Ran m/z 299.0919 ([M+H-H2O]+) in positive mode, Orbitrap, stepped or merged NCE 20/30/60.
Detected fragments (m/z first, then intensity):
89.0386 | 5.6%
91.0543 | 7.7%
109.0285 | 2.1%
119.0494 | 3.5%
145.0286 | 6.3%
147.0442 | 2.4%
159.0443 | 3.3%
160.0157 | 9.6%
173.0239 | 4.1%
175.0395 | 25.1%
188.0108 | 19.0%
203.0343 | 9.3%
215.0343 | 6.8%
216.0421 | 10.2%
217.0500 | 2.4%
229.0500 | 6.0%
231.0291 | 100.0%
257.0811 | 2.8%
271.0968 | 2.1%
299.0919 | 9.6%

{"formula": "C17H16O6", "groups": "alcohol, methoxy, benzene ring, furan", "smiles": "C=C(C)C(O)COc1c2ccoc2c(OC)c2oc(=O)ccc12", "name": "Apaensin", "reported_from": "Angelica dahurica"}
